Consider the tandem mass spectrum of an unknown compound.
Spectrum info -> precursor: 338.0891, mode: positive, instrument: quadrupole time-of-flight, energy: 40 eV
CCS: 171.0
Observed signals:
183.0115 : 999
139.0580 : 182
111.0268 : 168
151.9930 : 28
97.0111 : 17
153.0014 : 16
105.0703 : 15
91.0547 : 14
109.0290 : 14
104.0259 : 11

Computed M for [M+H]+: 338.0891 - 1.0073 = 337.0818
Taking C16H19NO3S2 from the 80 candidates at 10 ppm (+3.5 ppm error, RDBE 8).
Peak-by-peak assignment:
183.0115 C8H7O3S+, loss of C8H13NS
139.0580 C8H11S+, loss of C8H9NO3S
111.0268 C6H7S+, loss of C10H13NO3S
Q: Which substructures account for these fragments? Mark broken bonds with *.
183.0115 *C(=O)c1ccccc1S(C)(=O)=O
139.0580 *C(C)Cc1ccc(C)s1
111.0268 *Cc1ccc(C)s1
Compound: c1cc(C)sc1CC(C)NC(=O)c1ccccc1S(C)(=O)=O; Formula: C16H19NO3S2
